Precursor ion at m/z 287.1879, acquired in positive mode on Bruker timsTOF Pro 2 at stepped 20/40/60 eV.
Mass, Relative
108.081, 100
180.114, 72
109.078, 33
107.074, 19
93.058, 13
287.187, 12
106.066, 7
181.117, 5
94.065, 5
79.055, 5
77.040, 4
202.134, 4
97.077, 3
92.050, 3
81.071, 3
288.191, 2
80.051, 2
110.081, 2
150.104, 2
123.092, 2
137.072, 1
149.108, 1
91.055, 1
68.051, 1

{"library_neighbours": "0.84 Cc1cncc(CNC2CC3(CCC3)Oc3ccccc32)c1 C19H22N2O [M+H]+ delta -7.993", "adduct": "[M+H]+", "candidate_formulas": "C10H24F2N4O3 (-3.6 ppm), C16H22N4O (+4.4 ppm), C13H26N4OS (-7.4 ppm), C11H22F4N4 (+9.0 ppm); 11 CHNOPSFCl formulas within 10 ppm", "formula": "C16H22N4O", "rdbe": "8", "smiles": "Cc1cncc(CN2CCOCC2c2c(C)n[nH]c2C)c1", "name": "3-(3,5-dimethyl-1H-pyrazol-4-yl)-4-[(5-methylpyridin-3-yl)methyl]morpholine"}
